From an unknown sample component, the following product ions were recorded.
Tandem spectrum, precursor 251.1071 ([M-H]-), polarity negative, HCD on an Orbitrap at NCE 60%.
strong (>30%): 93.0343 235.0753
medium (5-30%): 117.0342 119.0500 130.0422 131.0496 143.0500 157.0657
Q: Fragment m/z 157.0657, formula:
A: C11H9O-
Q: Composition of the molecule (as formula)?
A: C17H16O2
Q: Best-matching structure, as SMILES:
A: C=CC(C=Cc1ccc(O)cc1)c1ccc(O)cc1
Q: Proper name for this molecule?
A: (-)-nyasol
